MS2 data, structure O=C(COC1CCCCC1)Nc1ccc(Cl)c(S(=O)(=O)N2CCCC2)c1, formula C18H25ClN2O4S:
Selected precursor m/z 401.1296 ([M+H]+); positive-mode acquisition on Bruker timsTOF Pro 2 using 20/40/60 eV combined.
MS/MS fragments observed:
#Ion m/z  INTENSITY
70.0655  38
83.0859  6
126.0114  2
138.0114  3
166.0062  4
184.0168  13
319.0520  100
401.1304  4
